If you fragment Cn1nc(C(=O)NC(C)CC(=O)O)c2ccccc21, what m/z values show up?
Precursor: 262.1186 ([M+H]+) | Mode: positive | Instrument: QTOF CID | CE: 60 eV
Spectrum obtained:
77.039 (74), 90.034 (8), 102.034 (8), 103.042 (2), 104.050 (62), 129.045 (11), 131.061 (15), 159.056 (100)
